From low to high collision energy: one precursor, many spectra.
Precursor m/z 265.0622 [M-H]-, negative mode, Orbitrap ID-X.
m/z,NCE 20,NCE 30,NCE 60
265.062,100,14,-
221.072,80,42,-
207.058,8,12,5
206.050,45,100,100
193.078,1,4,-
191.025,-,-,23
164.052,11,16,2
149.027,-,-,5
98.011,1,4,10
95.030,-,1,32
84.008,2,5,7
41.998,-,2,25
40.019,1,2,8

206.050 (C10H7FN2O2-) becomes the base peak at high energy, while 265.062 (C12H10FN2O4-) holds that role at low energy.
{"fragments": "221.072 C11H10FN2O2-, 207.058 C10H8FN2O2-, 206.050 C10H7FN2O2-, 191.025 C12H3N2O-, 164.052 C9H7FNO-, 41.998 CNO-", "formula": "C12H11FN2O4", "smiles": "CC1(c2ccc(F)cc2)NC(=O)N(CC(=O)O)C1=O"}
